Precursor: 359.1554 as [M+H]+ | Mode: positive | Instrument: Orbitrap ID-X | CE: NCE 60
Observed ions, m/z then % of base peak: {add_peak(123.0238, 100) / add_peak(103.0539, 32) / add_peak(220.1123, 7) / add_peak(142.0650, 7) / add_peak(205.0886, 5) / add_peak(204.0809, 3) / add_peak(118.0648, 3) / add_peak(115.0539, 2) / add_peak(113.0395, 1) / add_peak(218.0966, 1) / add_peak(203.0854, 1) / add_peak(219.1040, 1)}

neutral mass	358.1481
precursor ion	C23H20FN2O+
fragments	220.1123 C16H14N+; 205.0886 C15H11N+; 142.0650 C10H8N+; 123.0238 C7H4FO+; 103.0539 C8H7+
formula	C23H19FN2O
rdbe	15
groups	amide, benzene ring, indole, aryl fluoride
smiles	O=C(NCC(c1ccccc1)c1c[nH]c2ccccc12)c1ccccc1F
